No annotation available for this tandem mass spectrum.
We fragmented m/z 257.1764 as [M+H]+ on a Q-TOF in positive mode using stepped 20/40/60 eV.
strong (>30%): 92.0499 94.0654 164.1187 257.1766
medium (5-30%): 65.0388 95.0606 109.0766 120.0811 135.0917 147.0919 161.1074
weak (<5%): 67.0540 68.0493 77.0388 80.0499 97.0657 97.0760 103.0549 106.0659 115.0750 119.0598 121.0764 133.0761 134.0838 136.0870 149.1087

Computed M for [M+H]+: 257.1764 - 1.0073 = 256.1691
5 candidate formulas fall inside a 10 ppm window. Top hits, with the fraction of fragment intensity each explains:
C15H20N4 +1.3 ppm, 98%
C12H21FN4O -3.2 ppm, 92%
C14H25ClN2 -5.9 ppm, 26%
The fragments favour C15H20N4 (+1.3 ppm; RDBE 8).
How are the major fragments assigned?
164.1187 C9H14N3+, loss of C6H7N
120.0811 C8H10N+, loss of C7H11N3
109.0766 C6H9N2+, loss of C9H12N2
94.0654 C6H8N+, loss of C9H13N3
92.0499 C6H6N+, loss of C9H15N3
The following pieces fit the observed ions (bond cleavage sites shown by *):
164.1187 *N1CCCC(c2cc(C)[nH]n2)C1
94.0654 *Cc1cccnc1
92.0499 *Cc1cccnc1
Identified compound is 3-{[3-(5-methyl-1H-pyrazol-3-yl)piperidin-1-yl]methyl}pyridine; C15H20N4; [nH]1nc(C2CCCN(Cc3cccnc3)C2)cc1C
